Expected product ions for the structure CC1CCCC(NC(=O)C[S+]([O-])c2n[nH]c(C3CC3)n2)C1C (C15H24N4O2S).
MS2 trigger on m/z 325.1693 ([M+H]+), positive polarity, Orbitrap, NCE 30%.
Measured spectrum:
60.044|17
69.070|13
109.101|26
110.071|20
110.109|9
111.117|10
126.128|46
142.043|100
154.043|25
169.054|15
182.038|36
198.033|9
